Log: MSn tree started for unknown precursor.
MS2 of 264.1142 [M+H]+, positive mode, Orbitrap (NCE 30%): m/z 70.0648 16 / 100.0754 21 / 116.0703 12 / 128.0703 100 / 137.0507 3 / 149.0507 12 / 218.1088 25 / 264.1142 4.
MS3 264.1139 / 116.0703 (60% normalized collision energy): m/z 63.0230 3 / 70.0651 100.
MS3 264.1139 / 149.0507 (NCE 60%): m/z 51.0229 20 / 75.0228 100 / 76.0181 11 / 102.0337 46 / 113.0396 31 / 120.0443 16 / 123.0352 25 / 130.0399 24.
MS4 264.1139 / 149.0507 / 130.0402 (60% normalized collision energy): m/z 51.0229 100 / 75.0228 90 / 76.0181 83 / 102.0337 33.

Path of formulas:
C13H15FN3O2+, minus C8H5FN2 gives C5H10NO2+
C13H15FN3O2+, minus C5H9NO2 gives C8H6FN2+
Formula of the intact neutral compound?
C13H14FN3O2
Any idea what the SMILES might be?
O=C(O)C1CCCN1Cc1nc2c(F)cccc2[nH]1
